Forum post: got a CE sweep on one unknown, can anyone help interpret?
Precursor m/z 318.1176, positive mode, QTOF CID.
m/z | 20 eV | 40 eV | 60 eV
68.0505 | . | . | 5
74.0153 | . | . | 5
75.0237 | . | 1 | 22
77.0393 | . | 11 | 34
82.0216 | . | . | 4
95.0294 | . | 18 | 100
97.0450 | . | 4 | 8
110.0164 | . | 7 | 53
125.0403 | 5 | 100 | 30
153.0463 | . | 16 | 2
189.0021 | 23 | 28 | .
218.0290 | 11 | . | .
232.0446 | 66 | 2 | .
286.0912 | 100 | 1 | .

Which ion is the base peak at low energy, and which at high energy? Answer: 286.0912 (C13H17FNO3S+) and 95.0294 (C6H4F+), respectively.
Question: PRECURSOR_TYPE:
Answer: [M+H]+
Question: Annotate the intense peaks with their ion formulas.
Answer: 286.0912 C13H17FNO3S+, 232.0446 C9H11FNO3S+, 218.0290 C8H9FNO3S+, 189.0021 C7H6FO3S+, 153.0463 C4H11NO3S+, 125.0403 C7H6FO+, 110.0164 C6H3FO+, 95.0294 C6H4F+
Question: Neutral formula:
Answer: C14H20FNO4S
Question: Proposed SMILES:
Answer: c1cc(F)c(OC)cc1S(=O)(=O)N1CCCC(OC)CC1
